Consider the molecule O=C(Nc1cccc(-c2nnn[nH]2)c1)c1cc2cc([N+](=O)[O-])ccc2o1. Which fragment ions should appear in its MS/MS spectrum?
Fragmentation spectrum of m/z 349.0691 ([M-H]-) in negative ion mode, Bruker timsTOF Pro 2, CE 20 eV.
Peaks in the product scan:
mz <- c(142.030, 158.035, 162.020, 186.043, 217.054, 234.056, 250.051, 265.063, 293.058, 306.052, 321.064, 349.070)
intensity <- c(30, 30, 49, 53, 90, 56, 124, 132, 102, 34, 999, 494)
label <- c("C9H4NO-", NA, "C8H4NO3-", "C8H4N5O-", NA, "C15H8NO2-", "C15H8NO3-", "C15H9N2O3-", NA, NA, NA, "C16H9N6O4-")
CCS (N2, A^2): 190.2
